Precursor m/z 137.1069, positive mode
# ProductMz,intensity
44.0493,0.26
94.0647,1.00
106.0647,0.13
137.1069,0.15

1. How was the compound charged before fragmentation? [M+H]+
2. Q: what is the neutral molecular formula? C8H12N2
3. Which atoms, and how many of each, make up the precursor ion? C8H13N2+
4. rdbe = 4
5. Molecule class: Amines
6. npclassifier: Alkaloids > Nicotinic acid alkaloids
7. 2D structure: CNCCc1ccccn1
8. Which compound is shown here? betahistine
9. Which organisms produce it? Caenorhabditis elegans
10. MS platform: Orbitrap ID-X
11. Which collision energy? NCE 20%
